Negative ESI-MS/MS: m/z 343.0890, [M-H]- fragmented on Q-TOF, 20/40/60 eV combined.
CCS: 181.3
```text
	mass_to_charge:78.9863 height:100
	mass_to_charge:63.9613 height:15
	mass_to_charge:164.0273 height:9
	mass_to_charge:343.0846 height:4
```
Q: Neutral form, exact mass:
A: 344.0961
Q: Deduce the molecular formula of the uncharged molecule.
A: C15H21ClN2O3S
Q: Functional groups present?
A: sulfone, urea, benzene ring, aryl chloride
Q: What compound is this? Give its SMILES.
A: CC(CCS(C)(=O)=O)NC(=O)NC1CCc2c(Cl)cccc21
